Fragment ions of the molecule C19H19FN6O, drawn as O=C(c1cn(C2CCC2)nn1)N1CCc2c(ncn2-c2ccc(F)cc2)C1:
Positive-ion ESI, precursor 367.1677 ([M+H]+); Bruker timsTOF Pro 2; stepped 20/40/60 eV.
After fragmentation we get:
> 122.041,4
> 124.076,21
> 147.060,5
> 148.056,4
> 150.067,8 C7H8N3O+
> 162.071,6
> 174.072,15 C11H9FN+
> 184.057,3 C12H7FN+
> 189.083,34 C11H10FN2+
> 200.075,5 C12H9FN2+
> 201.083,43 C12H10FN2+
> 216.094,99 C12H11FN3+
> 225.083,7
> 244.089,15 C13H11FN3O+
> 339.163,3
> 367.168,100 C19H20FN6O+
Collision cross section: 195.9
